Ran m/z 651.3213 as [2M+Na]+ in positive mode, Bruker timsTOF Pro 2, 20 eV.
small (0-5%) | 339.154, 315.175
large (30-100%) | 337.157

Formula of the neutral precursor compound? C15H26N2O3S
Number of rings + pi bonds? 4
